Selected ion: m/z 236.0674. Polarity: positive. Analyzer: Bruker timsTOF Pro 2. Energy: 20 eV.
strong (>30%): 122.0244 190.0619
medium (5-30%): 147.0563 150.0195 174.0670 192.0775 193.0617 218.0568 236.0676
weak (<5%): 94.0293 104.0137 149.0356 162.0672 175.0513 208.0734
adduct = [M+H-NH3]+
formula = C10H12N4O4
smiles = n1c(C(=O)O)cccc1C(=O)NCCNC(N)=O
